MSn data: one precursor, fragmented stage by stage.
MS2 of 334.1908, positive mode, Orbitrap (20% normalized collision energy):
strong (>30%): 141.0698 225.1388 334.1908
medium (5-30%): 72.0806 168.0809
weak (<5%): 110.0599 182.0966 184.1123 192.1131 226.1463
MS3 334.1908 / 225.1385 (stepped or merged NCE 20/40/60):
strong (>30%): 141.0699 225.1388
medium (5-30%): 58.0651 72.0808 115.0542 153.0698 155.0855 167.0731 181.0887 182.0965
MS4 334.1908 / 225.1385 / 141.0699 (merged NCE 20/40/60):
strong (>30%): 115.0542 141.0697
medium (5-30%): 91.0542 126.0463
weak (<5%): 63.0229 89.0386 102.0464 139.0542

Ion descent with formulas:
C21H24N3O+, minus C6H7NO gives C15H17N2+, minus C4H8N2 gives C11H9+
1. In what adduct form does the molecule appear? [M+H]+
2. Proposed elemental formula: C21H23N3O
3. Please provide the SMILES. CC(=NN1CCN(Cc2cccc3ccccc23)CC1)c1ccco1
